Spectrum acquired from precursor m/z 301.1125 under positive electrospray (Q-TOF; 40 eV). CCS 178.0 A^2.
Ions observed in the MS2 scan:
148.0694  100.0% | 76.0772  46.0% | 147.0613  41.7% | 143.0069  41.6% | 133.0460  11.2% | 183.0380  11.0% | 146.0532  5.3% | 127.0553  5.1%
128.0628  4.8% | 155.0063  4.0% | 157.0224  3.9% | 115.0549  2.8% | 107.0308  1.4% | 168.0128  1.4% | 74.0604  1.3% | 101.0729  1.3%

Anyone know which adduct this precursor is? [M+H]+
Based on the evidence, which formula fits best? C14H18ClFN2O2
Write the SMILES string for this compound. CN(CCO)C(=O)NC1CC(c2ccc(F)c(Cl)c2)C1
